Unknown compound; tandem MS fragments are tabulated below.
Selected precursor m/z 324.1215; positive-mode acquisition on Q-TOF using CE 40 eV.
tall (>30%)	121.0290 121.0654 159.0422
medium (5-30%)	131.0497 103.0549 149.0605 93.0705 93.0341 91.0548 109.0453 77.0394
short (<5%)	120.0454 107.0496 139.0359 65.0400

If [M+H]+ is correct, the neutral compound is 324.1215 - 1.0073 = 323.1142 Da.
formula_candidates=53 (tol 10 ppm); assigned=C17H16F3NO2; error=+2.8 ppm; rdbe=9
Fragment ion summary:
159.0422 C8H6F3+, loss of C9H11NO2
149.0605 C9H9O2+, loss of C8H8F3N
121.0290 C7H5O2+, loss of C10H12F3N
109.0453 C7H6F+, loss of C10H11F2NO2
Observed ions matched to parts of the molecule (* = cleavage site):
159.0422 *Cc1ccc(C(F)(F)F)cc1
149.0605 *C(=O)c1ccccc1OCC
121.0290 *Oc1ccccc1C(*)=O
Final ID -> CCOc1ccccc1C(=O)NCc1ccc(C(F)(F)F)cc1 | C17H16F3NO2
